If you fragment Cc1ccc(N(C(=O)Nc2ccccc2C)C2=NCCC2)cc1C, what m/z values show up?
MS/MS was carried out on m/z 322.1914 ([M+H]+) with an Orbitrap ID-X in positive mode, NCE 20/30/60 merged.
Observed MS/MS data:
m/z	I(rel)
68.0492	6
105.0696	2
122.0960	2
146.0962	2
157.0883	6
172.1119	13
189.1385	100
322.1912	28
